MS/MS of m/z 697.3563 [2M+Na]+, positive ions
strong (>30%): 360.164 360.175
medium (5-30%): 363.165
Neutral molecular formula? C17H27N3O2S. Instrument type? Bruker timsTOF Pro 2. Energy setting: 40 eV. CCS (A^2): 252.7.
